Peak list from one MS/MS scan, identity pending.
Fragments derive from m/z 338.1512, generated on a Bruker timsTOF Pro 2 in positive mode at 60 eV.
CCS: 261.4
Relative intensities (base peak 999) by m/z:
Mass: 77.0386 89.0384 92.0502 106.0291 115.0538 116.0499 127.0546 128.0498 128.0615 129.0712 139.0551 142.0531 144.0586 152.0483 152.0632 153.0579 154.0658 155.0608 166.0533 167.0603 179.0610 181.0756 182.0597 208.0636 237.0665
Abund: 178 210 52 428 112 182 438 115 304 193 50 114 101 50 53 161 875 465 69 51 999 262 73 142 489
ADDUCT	[M+H]+
NEUTRAL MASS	337.1426
FRAGMENTS	237.0665 C14H9N2O2+, 181.0756 C12H9N2+, 179.0610 C12H7N2+, 155.0608 C10H7N2+, 77.0386 C6H5+
DIAGNOSTIC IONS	77.0386 = phenyl
FORMULA	C19H19N3O3
RDBE	12
SMILES	c1(-c2ccco2)cc(C(=O)N2CCCOCC2)n(-c2ccccc2)n1
